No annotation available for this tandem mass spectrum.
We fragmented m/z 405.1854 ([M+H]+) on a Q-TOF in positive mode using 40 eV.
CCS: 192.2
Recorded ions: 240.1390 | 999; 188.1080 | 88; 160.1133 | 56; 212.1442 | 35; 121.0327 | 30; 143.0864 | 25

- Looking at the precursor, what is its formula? C21H29N2O4S+
- Neutral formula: C21H28N2O4S
- Double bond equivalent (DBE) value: 9
- Present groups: amide; benzene ring; pyrrolidine
- Best-matching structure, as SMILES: CC(C)c1oc(C2CCCN2C(=O)CCCS(C)(=O)=O)nc1-c1ccccc1
